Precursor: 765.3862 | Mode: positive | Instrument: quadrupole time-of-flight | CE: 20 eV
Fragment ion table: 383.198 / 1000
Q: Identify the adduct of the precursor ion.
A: [2M+H]+
Q: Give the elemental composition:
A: C22H26N2O4
